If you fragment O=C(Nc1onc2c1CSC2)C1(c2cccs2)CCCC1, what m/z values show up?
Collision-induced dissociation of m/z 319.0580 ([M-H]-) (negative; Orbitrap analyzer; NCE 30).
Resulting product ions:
strong (>30%): 273.0702
medium (5-30%): 319.0584 122.0119 71.9910 52.0189 41.9982
weak (<5%): 245.0752
